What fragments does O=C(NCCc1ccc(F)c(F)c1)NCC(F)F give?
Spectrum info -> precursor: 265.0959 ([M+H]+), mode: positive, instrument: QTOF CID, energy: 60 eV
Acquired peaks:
"MZ","RelativeIntensity","Annotation"
"74.0161","12","C3H3FO+"
"75.0240","39","C3H4FO+"
"91.0553","16",""
"95.0300","25",""
"99.0237","5",""
"101.0393","100",""
"115.0363","24",""
"119.0298","13",""
"121.0455","13",""
"129.0450","7",""
"139.0360","7",""
"141.0515","14","C8H7F2+"
